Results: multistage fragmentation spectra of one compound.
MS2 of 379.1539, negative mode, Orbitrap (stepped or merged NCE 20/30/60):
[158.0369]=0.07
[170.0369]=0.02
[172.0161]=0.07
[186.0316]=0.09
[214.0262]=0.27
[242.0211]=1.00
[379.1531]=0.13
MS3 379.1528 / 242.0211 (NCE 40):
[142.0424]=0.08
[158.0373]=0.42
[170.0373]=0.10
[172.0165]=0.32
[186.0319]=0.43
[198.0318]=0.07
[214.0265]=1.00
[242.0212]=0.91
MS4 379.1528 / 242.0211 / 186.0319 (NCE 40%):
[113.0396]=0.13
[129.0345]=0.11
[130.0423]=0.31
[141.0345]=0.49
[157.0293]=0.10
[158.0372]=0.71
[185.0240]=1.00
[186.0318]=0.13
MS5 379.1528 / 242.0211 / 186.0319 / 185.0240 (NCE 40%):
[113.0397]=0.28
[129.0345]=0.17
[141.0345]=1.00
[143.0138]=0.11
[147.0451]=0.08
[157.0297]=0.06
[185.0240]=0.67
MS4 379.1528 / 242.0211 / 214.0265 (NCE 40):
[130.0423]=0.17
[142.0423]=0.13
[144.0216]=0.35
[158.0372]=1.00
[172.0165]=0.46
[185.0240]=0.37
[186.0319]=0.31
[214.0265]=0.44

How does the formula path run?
C23H23O5-, minus C10H17 gives C13H6O5-, minus C2O2 gives C11H6O3-, minus H gives C11H5O3-
C23H23O5-, minus C10H17 gives C13H6O5-, minus CO gives C12H6O4-
Ionized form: [M-H]-
Suggest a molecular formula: C23H24O5
NP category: Shikimates and Phenylpropanoids / Xanthones / Plant xanthones
Identified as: 7-[(2E)-3,7-dimethylocta-2,6-dienoxy]-1,3-dihydroxyxanthen-9-one
Annotated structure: CC(C)=CCCC(C)=CCOc1ccc2oc3cc(O)cc(O)c3c(=O)c2c1
Which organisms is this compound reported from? Cratoxylum cochinchinense
